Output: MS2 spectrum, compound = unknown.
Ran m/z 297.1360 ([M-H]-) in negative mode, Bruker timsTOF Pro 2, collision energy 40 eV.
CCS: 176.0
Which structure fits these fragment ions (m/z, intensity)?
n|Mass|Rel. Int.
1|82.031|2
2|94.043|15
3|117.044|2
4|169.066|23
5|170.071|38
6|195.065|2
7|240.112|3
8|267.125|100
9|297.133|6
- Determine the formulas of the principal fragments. 267.125 C15H15N4O-, 170.071 C10H8N3-, 169.066 C12H9O-
- Calculated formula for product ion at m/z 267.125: C15H15N4O-
- Based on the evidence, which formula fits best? C16H18N4O2
- Resolved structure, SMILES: CC1(CNC(=O)c2cccc(Nc3ncccn3)c2)COC1
- Any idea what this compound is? N-[(3-methyloxetan-3-yl)methyl]-3-[(pyrimidin-2-yl)amino]benzamide
